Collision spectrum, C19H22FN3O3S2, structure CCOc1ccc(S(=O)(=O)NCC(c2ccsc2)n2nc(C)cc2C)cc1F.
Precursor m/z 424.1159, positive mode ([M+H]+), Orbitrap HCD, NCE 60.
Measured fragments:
High: 97.0757 / 125.0290 / 127.0186 / 139.0299 / 167.0613. Mid: 80.0492 / 83.0288 / 124.0212 / 129.0343 / 157.0657 / 174.9858 / 203.0171.
